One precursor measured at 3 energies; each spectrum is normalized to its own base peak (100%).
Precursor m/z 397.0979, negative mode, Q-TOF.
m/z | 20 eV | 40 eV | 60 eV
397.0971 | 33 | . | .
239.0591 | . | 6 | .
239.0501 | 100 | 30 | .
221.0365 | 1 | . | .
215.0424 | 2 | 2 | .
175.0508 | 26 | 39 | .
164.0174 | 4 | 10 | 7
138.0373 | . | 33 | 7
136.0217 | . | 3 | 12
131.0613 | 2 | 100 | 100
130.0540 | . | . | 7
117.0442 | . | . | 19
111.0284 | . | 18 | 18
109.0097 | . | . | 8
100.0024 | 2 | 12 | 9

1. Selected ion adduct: [M-H]-
2. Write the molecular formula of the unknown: C19H18N4O4S
3. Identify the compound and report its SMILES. NC(=O)c1c(NC(=O)COC(=O)Cn2cnc3ccccc32)sc2c1CCC2
